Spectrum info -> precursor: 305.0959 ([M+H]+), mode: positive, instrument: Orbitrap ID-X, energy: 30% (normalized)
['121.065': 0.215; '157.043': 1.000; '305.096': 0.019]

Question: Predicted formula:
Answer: C15H16N2O3S
Question: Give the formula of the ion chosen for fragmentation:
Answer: C15H17N2O3S+
Question: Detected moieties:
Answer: amide, ketone, methoxy, benzene ring, thiazole
Question: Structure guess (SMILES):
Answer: COc1ccc(CC(=O)Nc2nc(C)c(C(C)=O)s2)cc1
